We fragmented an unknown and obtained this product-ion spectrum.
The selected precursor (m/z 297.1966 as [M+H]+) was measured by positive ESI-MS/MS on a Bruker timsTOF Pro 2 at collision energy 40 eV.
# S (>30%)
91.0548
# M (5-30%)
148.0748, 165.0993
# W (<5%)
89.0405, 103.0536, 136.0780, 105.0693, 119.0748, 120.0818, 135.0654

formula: C19H24N2O
smiles: CNC(=O)c1ccc(CNC(c2ccccc2)C(C)C)cc1
